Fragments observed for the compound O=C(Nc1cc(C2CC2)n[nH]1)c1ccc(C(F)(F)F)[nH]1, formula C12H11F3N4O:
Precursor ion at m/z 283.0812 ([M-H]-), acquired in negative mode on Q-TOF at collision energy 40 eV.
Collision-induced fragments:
large (> 30 %): m/z 134.022 [C5H3F3N-],148.051 [C7H6N3O-]
medium (5–30 %): m/z 122.072 [C6H8N3-],159.018 [C6H2F3N2-],265.071 [C12H8F3N4-]
small (≤ 5 %): m/z 133.014,223.063 [C12H7N4O-],283.081 [C12H10F3N4O-]
CCS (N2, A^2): 161.0
